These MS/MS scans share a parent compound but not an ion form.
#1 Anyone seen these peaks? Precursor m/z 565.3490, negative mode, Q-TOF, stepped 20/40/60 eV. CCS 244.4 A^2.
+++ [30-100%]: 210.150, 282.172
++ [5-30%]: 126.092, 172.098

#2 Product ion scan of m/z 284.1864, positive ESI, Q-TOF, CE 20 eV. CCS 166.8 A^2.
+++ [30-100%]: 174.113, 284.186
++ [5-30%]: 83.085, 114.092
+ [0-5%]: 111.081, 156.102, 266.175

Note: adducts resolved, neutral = 283.1781 from 565.3490 as [2M-H]-, 283.1791 from 284.1864 as [M+H]+.
1. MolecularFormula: C15H25NO4
2. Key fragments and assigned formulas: from the [M+H]+ precursor, 174.113 C8H16NO3+; 156.102 C8H14NO2+; 114.092 C6H12NO+; 111.081 C7H11O+; 83.085 C6H11+
3. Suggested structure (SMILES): O=C(O)CCN(CC1CCCO1)C(=O)C1CCCCC1
